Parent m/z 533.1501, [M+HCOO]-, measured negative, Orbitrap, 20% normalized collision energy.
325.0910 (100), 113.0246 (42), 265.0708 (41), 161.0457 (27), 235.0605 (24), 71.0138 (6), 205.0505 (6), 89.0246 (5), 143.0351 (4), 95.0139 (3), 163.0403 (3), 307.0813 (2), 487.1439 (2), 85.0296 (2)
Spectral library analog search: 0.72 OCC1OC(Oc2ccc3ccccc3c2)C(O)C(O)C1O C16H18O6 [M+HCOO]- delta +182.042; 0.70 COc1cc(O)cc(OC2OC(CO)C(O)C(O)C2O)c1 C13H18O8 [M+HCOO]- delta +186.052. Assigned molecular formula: C21H28O13. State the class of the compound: Phenylpropanoids and polyketides > Cinnamic acids and derivatives > Hydroxycinnamic acids and derivatives. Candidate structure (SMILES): c1cc(O)ccc1C=CC(=O)OCC1OC(O)C(OC2OC(CO)C(O)C(O)C2O)C(O)C1O.
